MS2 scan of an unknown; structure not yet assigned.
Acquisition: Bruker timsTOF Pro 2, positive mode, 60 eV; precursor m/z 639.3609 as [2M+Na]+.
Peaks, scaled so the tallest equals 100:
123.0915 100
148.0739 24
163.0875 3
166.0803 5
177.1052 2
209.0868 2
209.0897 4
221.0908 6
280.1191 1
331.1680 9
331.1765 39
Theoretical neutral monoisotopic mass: 308.1848. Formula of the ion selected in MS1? C30H48N8NaO6+. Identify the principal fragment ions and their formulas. 221.0908 C9H14N2NaO3+, 209.0897 C8H14N2NaO3+, 148.0739 C7H11NNaO+, 123.0915 C7H11N2+. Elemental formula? C15H24N4O3. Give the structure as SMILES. CCc1nn(C)cc1CNC(=O)N1CC(C)CC(C(=O)O)C1.
